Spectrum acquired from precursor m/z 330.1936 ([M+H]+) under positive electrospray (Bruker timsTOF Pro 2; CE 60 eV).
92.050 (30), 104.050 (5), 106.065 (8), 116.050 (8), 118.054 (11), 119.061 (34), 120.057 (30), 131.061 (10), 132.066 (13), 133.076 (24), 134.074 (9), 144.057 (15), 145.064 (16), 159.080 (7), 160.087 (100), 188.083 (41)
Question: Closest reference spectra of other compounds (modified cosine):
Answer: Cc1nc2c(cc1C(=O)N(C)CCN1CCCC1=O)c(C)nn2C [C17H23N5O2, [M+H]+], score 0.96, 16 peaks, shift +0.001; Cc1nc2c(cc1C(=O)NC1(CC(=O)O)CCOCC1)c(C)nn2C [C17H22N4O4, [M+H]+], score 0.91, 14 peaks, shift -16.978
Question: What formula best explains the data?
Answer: C17H23N5O2
Question: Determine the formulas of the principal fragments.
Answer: 188.083 C10H10N3O+; 160.087 C9H10N3+; 144.057 C8H6N3+; 131.061 C8H7N2+; 106.065 C7H8N+; 92.050 C6H6N+
Question: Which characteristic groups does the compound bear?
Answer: amide; lactam; pyridine; pyrazole
Question: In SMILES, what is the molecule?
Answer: Cc1nc2c(cc1C(=O)NC(C)CN1CCCC1=O)c(C)nn2C
